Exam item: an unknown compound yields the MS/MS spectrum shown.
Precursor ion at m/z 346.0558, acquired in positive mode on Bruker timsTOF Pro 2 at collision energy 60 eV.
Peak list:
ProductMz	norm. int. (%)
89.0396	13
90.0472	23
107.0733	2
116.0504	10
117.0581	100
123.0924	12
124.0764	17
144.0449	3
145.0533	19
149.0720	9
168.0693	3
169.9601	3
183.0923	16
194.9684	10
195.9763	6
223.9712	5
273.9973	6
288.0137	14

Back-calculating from [M+H]+, 346.0558 - 1.0073 yields a neutral mass of 345.0485 Da.
Allowing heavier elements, C16H16BrN3O fits at +2.5 ppm (RDBE 10).
Main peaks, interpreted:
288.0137 C13H11BrN3+, loss of C3H6O
194.9684 C8H6BrN+, loss of C8H11N2O
149.0720 C8H9N2O+, loss of C8H8BrN
145.0533 C9H7NO+, loss of C7H10BrN2
123.0924 C7H11N2+, loss of C9H6BrNO
117.0581 C8H7N+, loss of C8H10BrN2O
116.0504 C8H6N+, loss of C8H11BrN2O
90.0472 C7H6+, loss of C9H11BrN3O
89.0396 C7H5+, loss of C9H12BrN3O
The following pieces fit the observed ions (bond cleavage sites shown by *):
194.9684 *c1cc(Br)cnc1C1CC1
149.0720 *C(=O)Nc1cc(C)nc(C)c1
145.0533 *C(=O)c1cc(*)cnc1C1CC1
123.0924 *Nc1cc(C)nc(C)c1
Solution: 5-bromo-2-cyclopropyl-N-(2,6-dimethylpyridin-4-yl)pyridine-3-carboxamide (C16H16BrN3O), SMILES Cc1cc(NC(=O)c2cc(Br)cnc2C2CC2)cc(C)n1.
